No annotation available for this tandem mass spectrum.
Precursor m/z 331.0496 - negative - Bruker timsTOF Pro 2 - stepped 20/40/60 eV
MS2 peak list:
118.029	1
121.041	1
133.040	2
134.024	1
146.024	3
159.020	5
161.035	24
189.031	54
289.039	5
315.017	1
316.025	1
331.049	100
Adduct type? [M-H]-. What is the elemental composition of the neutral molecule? C16H13ClN2O4. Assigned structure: COc1cc(Cl)ccc1C(=O)Nc1ccc2c(c1)OCC(=O)N2.
